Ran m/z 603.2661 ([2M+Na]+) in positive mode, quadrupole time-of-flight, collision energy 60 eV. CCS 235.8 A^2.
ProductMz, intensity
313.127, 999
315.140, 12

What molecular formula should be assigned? C14H18N4O3.
